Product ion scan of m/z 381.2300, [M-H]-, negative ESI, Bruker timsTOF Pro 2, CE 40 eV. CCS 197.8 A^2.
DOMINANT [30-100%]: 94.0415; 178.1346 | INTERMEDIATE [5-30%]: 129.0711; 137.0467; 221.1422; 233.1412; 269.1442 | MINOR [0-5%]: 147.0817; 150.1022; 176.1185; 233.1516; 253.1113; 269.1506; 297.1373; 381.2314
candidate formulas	C22H30N4O2 (+1.0 ppm), C19H40ClO3P (-8.1 ppm), C10H27F5N10 (+8.5 ppm), C20H40Cl2O2 (-8.5 ppm), C12H34N10S2 (-9.6 ppm); 42 CHNOPSFCl formulas within 10 ppm
formula	C22H30N4O2
fragments	221.1422 C11H17N4O-; 178.1346 C10H16N3-; 137.0467 C5H5N4O-; 129.0711 C10H9-; 94.0415 C4H4N3-
rdbe	10
smiles	CC(C)(C)C1CCNc2c(C(=O)NCC3(c4ccccc4)CC(O)C3)cnn21
